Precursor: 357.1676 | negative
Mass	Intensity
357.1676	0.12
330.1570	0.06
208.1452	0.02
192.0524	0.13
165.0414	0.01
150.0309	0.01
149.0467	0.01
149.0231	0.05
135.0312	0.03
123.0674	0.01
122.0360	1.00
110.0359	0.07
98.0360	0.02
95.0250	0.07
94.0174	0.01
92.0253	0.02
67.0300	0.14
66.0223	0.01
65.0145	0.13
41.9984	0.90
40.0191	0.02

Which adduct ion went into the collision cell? [M-H]-
Monoisotopic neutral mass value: 358.1753
Formula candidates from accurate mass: C17H22N6O3 (-1.3 ppm), C17H27F5S (-1.4 ppm), C19H25F3O3 (-2.0 ppm), C10H28ClN8O2P (-3.5 ppm), C12H25F3N6OS (-3.9 ppm); 35 CHNOPSFCl formulas within 5 ppm
Formula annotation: C17H22N6O3
In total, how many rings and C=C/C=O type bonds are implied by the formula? 10
Which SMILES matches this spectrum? O=C(Cn1ncn2nccc2c1=O)NC1CC(=O)N(C2CCCCC2)C1
Instrument: Orbitrap ID-X, MSn scans merged into one pseudo-MS2
Energy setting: stepped or merged NCE 20/30/40/60
